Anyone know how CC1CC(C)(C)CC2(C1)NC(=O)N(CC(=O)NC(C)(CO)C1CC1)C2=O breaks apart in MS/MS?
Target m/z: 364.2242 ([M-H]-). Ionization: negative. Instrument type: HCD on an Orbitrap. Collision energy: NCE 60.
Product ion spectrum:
>30%:
41.9981; 209.1292
5-30%:
169.0977; 171.1133; 178.1234; 206.1182; 223.1449
<5%:
84.0088
